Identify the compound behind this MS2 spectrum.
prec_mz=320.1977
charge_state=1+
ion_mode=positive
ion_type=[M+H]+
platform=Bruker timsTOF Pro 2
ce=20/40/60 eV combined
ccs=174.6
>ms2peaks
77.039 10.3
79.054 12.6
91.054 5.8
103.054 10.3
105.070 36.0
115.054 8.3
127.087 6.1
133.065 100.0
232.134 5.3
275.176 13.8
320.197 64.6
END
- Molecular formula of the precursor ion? C17H26N3O3+
- Assigned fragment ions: 275.176 C16H23N2O2+; 133.065 C9H9O+; 105.070 C8H9+
- Formula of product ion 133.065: C9H9O+
- Any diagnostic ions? 91.054 = benzyl/tropylium; 77.039 = phenyl
- what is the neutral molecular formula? C17H25N3O3
- How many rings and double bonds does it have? 7
- Which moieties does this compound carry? amide; tertiary amine; benzene ring; morpholine
- What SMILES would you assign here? CCc1ccccc1C(=O)N1CCOC(CN(C)CC(N)=O)C1
- Substance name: 2-({[4-(2-ethylbenzoyl)morpholin-2-yl]methyl}(methyl)amino)acetamide
